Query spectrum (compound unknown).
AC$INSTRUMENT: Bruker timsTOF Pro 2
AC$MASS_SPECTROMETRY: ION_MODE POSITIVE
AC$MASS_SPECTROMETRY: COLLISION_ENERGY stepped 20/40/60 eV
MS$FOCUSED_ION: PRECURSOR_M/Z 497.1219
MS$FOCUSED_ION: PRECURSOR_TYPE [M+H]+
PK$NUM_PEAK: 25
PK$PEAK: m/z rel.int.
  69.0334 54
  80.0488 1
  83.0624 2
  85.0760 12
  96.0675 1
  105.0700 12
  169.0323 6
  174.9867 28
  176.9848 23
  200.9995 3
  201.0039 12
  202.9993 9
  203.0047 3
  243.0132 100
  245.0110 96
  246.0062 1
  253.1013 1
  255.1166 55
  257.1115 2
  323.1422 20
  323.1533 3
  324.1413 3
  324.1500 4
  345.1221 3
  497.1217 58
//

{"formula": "C21H29BrN4O3S", "smiles": "Cc1ccc(S(=O)(=O)N2CCN(C(=O)CC(C)n3nc(C)c(Br)c3C)CC2)cc1C"}
